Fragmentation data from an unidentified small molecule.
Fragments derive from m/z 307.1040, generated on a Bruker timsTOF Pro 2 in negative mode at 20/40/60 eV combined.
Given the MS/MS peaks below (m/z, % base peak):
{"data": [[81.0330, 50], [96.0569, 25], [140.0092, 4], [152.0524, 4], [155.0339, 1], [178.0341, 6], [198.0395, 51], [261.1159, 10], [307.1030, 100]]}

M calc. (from [M-H]-): 307.1040 + 1.0073 = 308.1113 Da
Mass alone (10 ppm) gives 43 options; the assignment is C14H17FN4OS, error +1.8 ppm, RDBE 8.
Annotated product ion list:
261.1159 C13H14FN4O-, loss of CH2S
198.0395 C9H9FNOS-, loss of C5H7N3
178.0341 C9H8NOS-, loss of C5H8FN3
152.0524 C8H7FNO-, loss of C6H9N3S
140.0092 C7H5FS-, loss of C7H11N4O
96.0569 C4H6N3-, loss of C10H10FNOS
The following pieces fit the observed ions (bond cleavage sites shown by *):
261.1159 *Cc1cc(C(=O)NCCc2nncn2C)ccc1F
198.0395 *NC(=O)c1ccc(F)c(CSC)c1
178.0341 *NC(=O)c1ccc(*)c(CSC)c1
140.0092 *SCc1cc(*)ccc1F
Confirmed: C(Cc1nncn1C)NC(=O)c1ccc(F)c(CSC)c1 (C14H17FN4OS).
